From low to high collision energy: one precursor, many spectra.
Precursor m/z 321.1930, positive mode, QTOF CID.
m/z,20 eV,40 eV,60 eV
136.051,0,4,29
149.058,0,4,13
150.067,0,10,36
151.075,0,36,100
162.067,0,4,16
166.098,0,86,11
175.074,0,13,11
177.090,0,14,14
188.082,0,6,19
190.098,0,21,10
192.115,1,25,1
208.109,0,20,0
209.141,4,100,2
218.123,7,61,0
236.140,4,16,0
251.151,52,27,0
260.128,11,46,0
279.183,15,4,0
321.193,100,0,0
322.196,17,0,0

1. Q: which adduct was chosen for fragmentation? [M+H]+
2. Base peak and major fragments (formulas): 279.183 C14H23N4O2+, 251.151 C12H19N4O2+, 236.140 C12H18N3O2+, 209.141 C10H17N4O+, 208.109 C10H14N3O2+, 192.115 C10H14N3O+, 190.098 C10H12N3O+, 188.082 C10H10N3O+
3. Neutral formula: C16H24N4O3
4. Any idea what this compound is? N-[2-(4-acetylpiperazin-1-yl)-6-methoxypyridin-3-yl]-2-methylpropanamide
5. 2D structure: COc1ccc(NC(=O)C(C)C)c(N2CCN(C(C)=O)CC2)n1
